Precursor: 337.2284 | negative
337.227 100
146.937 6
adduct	[M-H]-
formula	C22H30N2O
instrument	Orbitrap ID-X
collision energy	20% (normalized)
